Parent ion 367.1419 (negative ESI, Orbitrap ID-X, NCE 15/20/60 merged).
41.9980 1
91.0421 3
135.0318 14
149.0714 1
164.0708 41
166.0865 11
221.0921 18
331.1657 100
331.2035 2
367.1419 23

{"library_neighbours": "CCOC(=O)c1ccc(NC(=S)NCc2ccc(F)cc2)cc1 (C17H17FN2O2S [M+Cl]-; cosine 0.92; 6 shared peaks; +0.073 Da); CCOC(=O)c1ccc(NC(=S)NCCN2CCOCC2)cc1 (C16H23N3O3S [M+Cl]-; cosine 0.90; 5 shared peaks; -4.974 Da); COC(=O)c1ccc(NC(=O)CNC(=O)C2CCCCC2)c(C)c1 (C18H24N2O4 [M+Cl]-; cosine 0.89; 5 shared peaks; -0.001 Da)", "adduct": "[M+Cl]-", "neutral_mass": "332.1736", "formula": "C18H24N2O4", "smiles": "CCOC(=O)c1cccc(NC(=O)CNC(=O)C2CCCCC2)c1"}
